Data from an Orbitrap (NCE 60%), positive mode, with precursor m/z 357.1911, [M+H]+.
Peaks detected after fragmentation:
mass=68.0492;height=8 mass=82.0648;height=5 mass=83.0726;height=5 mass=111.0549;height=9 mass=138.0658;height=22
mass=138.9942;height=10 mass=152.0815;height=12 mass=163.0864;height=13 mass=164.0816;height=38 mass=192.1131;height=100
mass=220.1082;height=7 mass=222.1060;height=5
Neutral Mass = 356.1848
Precursor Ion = C19H25N4O3+
Fragments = 192.1131 C10H14N3O+; 164.0816 C8H10N3O+; 163.0864 C9H11N2O+; 152.0815 C7H10N3O+; 138.0658 C6H8N3O+
Formula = C19H24N4O3
Rdbe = 10
Groups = amide, methoxy, aniline nitrogen, benzene ring, piperidine
Smiles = COc1ccc(C)cc1NC(=O)C1CCCN(c2ccc(=O)n(C)n2)C1
